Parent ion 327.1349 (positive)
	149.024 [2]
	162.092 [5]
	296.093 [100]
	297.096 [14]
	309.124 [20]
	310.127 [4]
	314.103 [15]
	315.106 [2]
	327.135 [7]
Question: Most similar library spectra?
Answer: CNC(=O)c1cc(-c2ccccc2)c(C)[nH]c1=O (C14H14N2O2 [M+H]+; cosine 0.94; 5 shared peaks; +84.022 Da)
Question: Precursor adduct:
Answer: [M+H]+
Question: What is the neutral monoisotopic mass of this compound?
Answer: 326.1267
Question: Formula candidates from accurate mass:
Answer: C18H18N2O4 (+3.0 ppm), C16H15FN6O (-4.6 ppm), C13H24FO6P (-5.6 ppm), C17H21F2O2P (+8.9 ppm), C11H23FN4O2S2 (+9.1 ppm); 54 CHNOPSFCl formulas within 10 ppm
Question: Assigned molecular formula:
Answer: C18H18N2O4
Question: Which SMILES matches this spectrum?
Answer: CNC(=O)c1cccc(CCNC(=O)c2ccc(C(=O)O)cc2)c1
Question: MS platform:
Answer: Bruker timsTOF Pro 2
Question: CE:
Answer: 20 eV
Question: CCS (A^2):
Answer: 177.1
